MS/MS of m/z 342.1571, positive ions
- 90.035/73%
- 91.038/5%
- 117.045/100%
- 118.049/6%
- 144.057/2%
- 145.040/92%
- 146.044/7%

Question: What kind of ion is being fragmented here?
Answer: [M+H]+
Question: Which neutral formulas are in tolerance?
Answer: C17H19N5O3 (+3.0 ppm), C17H27NO2S2 (+4.4 ppm), C14H23N5O3S (-6.9 ppm); 43 CHNOPSFCl formulas within 10 ppm
Question: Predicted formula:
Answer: C17H19N5O3
Question: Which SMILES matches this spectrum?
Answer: CC(C)c1nnc(C2CN(C(=O)c3cccc4cn[nH]c34)CCO2)o1
Question: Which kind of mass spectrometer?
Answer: Bruker timsTOF Pro 2
Question: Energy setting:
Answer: 60 eV
Question: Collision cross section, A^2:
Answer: 180.1
